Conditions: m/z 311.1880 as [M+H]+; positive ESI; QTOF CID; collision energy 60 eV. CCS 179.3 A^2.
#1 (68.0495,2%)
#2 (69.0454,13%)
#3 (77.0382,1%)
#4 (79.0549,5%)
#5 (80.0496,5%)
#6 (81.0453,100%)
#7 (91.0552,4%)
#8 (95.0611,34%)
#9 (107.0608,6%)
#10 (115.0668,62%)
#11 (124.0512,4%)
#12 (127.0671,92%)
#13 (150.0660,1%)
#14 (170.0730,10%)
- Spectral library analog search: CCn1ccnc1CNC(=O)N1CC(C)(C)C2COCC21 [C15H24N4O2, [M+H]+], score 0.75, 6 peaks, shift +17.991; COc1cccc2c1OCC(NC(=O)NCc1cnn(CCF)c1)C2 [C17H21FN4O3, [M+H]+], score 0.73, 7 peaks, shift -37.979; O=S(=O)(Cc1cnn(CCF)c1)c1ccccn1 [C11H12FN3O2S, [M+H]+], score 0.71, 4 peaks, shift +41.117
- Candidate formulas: C15H23FN4O2 (+0.7 ppm), C10H24ClFN8 (+3.5 ppm), C18H22N4O (+4.4 ppm), C14H28ClFN2O2 (-5.2 ppm), C16H32Cl2O (-7.4 ppm); 22 CHNOPSFCl formulas within 10 ppm
- Formula: C15H23FN4O2
- Peak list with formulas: 127.0671 C6H8FN2+; 115.0668 C5H8FN2+; 69.0454 C3H5N2+
- Proposed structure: O=C(NCc1cnn(CCF)c1)NC1CCC2(CC1)COC2
- Identified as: 1-{[1-(2-fluoroethyl)-1H-pyrazol-4-yl]methyl}-3-{2-oxaspiro[3.5]nonan-7-yl}urea
